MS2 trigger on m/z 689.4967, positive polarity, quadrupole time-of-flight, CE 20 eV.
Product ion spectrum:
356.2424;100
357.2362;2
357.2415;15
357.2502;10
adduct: [2M+Na]+
neutral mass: 333.2529
formula: C18H31N5O
